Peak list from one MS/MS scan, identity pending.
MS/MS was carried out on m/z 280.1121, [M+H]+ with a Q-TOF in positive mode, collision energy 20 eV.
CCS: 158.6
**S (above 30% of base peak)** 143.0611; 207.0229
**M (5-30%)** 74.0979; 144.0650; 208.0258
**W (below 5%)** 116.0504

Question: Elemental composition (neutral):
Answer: C13H17N3O2S
Question: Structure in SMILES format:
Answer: CCN(CC)S(=O)(=O)Nc1cccc2cccnc12
